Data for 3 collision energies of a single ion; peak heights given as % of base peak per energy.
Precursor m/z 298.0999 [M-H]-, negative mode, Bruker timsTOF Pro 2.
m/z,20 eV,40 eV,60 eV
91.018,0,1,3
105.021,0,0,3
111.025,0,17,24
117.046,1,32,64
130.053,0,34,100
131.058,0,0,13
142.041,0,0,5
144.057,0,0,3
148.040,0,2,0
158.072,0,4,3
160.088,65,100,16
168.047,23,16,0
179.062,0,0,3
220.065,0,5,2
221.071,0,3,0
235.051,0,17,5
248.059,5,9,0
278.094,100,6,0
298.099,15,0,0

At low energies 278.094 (C16H12N3O2-) dominates the spectrum; 130.053 (C8H6N2-) does so at high energies.
Question: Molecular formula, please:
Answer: C16H14FN3O2
Question: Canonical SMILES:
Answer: N(C)(Cc1nc2ccccc2[nH]1)C(=O)c1ccc(O)cc1F
Question: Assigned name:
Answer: N-[(1H-1,3-benzodiazol-2-yl)methyl]-2-fluoro-4-hydroxy-N-methylbenzamide
